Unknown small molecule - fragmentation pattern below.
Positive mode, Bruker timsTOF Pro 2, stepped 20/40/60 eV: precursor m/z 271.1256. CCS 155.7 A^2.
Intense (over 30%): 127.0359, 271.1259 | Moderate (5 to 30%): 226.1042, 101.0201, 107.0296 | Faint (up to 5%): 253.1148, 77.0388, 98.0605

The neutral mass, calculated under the [M+H]+ assumption, is 271.1256 - 1.0073 = 270.1183 Da.
Even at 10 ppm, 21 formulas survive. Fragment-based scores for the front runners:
C8H22N4O2S2 -0.3 ppm, 87%
C13H16F2N2O2 +1.3 ppm, 100%
C6H13F3N8O +7.0 ppm, 91%
C13H16F2N2O2 (+1.3 ppm, RDBE 6) gives the best fit to the product ions.
Which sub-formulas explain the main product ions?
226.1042 C12H14F2NO+, loss of formamide (or NH3 + CO) (CH3NO)
127.0359 C7H5F2+, loss of C6H12N2O2
107.0296 C7H4F+, loss of C6H13FN2O2
Substructures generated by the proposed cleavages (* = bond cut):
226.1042 *C1(O)CCCN(Cc2ccc(F)cc2F)C1
127.0359 *Cc1ccc(F)cc1F
Hence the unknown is NC(=O)C1(O)CCCN(Cc2ccc(F)cc2F)C1, corresponding to C13H16F2N2O2.
